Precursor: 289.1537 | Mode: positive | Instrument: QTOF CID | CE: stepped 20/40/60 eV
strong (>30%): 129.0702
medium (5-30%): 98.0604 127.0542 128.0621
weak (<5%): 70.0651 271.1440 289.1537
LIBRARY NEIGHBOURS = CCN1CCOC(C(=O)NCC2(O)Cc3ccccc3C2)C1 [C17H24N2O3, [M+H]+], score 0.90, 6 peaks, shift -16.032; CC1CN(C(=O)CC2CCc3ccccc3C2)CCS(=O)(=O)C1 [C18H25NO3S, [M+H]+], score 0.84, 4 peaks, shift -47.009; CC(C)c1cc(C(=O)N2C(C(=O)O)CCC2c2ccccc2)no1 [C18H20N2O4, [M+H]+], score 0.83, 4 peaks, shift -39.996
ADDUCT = [M+H]+
CANDIDATE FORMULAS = C14H22F2N2S (-2.6 ppm), C16H20N2O3 (-3.4 ppm), C7H22FN6O3P (-3.7 ppm), C14H19F3N2O (+5.1 ppm); 21 CHNOPSFCl formulas within 10 ppm
FORMULA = C16H20N2O3
PRECURSOR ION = C16H21N2O3+
RDBE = 8
GROUPS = amide; lactam; alcohol; benzene ring
SMILES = CN1C(=O)CCC1C(=O)NCC1(O)Cc2ccccc2C1
